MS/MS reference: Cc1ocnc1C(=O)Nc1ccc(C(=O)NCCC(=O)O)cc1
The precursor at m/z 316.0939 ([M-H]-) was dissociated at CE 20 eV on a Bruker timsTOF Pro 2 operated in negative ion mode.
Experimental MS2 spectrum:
82.0302 -> I=11.5
135.0562 -> I=2.5
161.0349 -> I=3.2
201.0663 -> I=2.8
207.0773 -> I=6.0
233.0573 -> I=23.0
244.0733 -> I=67.9
316.0947 -> I=100.0
